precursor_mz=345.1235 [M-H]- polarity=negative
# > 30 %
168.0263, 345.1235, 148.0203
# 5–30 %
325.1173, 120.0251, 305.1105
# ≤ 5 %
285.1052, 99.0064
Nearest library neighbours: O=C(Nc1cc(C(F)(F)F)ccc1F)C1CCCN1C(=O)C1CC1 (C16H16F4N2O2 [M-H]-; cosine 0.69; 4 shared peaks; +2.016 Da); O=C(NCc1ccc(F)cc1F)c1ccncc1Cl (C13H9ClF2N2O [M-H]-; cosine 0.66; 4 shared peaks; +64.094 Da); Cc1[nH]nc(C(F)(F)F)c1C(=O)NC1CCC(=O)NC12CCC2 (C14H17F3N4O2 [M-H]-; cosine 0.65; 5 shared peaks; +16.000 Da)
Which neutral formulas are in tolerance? C16H18F4N2O2 (+1.0 ppm), C12H25F2N2O3PS (+4.7 ppm), C18H28Cl2S (+5.5 ppm); 76 CHNOPSFCl formulas within 10 ppm
Neutral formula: C16H18F4N2O2
Tentative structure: O=C(Nc1ccc(F)cc1OCC(F)(F)F)C1CC12CCNCC2
MS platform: Bruker timsTOF Pro 2
Collision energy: 20 eV
CCS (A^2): 175.5
